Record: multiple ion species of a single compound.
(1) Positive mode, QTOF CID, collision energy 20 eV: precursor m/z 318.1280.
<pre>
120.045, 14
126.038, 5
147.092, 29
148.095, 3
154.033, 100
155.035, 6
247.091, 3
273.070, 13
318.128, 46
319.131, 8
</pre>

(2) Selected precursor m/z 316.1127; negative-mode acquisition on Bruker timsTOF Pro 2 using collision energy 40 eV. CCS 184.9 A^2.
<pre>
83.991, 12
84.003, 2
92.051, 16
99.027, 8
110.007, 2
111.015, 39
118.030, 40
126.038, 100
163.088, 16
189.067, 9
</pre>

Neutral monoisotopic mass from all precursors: 317.1207 from 318.1280 as [M+H]+, 317.1200 from 316.1127 as [M-H]-.
Q: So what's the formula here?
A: C16H19N3O2S
Q: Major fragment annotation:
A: from the [M-H]- precursor, 163.088 C9H11N2O-, 126.038 C6H8NS-, 118.030 C7H4NO-, 111.015 C5H5NS-, 92.051 C6H6N-
Q: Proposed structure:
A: CCNC(=O)c1ccc(NC(=O)c2ncsc2C(C)C)cc1
Q: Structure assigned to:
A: N-[4-(ethylcarbamoyl)phenyl]-5-(propan-2-yl)-1,3-thiazole-4-carboxamide
